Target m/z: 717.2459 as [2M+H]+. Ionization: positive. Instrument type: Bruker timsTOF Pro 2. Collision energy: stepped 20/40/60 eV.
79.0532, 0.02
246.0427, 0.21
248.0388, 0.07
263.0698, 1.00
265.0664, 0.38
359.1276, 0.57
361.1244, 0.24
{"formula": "C18H19ClN4O2", "fragments": "263.0698 C12H12ClN4O+, 246.0427 C12H9ClN3O+", "rdbe": "11", "groups": "amide; alcohol; benzene ring; aryl chloride", "smiles": "O=C(NC1C=CC(CO)C1)c1nc(C2CC2)n(-c2ccccc2Cl)n1"}
